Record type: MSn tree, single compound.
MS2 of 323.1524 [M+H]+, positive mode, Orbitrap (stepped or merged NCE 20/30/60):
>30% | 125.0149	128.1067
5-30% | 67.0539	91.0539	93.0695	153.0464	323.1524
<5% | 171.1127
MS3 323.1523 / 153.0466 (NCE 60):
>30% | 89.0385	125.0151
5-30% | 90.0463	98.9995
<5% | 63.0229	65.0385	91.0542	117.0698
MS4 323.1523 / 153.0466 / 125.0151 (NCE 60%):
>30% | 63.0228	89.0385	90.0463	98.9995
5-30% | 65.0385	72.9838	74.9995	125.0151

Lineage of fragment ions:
C17H24ClN2O2+, minus C8H14N2O2 gives C9H10Cl+, minus C2H4 gives C7H6Cl+
Question: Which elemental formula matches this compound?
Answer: C17H23ClN2O2
Question: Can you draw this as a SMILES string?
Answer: CCC(NC(=O)N1C2CCC1C(CO)C2)c1ccc(Cl)cc1
